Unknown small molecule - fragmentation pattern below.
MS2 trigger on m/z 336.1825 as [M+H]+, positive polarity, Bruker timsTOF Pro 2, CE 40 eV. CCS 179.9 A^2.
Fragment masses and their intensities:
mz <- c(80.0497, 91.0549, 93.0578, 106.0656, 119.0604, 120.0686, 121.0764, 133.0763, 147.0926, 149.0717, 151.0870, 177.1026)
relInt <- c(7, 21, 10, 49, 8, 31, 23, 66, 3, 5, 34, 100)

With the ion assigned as [M+H]+, the free molecule has mass 336.1825 - 1.0073 = 335.1752.
There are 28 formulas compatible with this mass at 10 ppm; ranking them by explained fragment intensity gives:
C16H22FN5O2 -1.6 ppm, 100%
C19H21N5O +1.8 ppm, 100%
C17H26N3O2P -3.1 ppm, 100%
C18H26ClN3O -3.6 ppm, 100%
Equal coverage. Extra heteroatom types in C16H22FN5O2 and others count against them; C19H21N5O stands (+1.8 ppm, RDBE 12).
Fragments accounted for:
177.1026 C10H13N2O+, loss of C9H9N3
151.0870 C8H11N2O+, loss of C11H11N3
133.0763 C8H9N2+, loss of C11H13N3O
121.0764 C7H9N2+, loss of C12H13N3O
120.0686 C7H8N2+, loss of C12H14N3O
119.0604 C7H7N2+, loss of C12H15N3O
106.0656 C7H8N+, loss of C12H14N4O
93.0578 C6H7N+, loss of C13H15N4O
91.0549 C7H7+, loss of C12H15N5O; benzyl/tropylium
Fragment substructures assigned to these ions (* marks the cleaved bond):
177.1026 *C1COCCN1Cc1ccncc1
151.0870 *OCCN(*)Cc1ccncc1
133.0763 *CCN(*)Cc1ccncc1
121.0764 *CN(*)Cc1ccncc1
Solution: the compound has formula C19H21N5O and SMILES c1ccc(Cn2ncnc2C2COCCN2Cc2ccncc2)cc1.
